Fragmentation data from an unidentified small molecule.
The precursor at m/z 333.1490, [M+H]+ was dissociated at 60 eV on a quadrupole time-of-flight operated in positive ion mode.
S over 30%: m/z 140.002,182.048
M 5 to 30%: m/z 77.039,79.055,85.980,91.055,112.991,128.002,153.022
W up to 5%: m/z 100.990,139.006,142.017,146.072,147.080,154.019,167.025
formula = C17H21ClN4O
groups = amide; aniline nitrogen; pyrrolidine; pyrimidine; aryl chloride
smiles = C1CCN(c2ncc(Cl)c(C(=O)N3CC4C5CCC(C5)C43)n2)C1
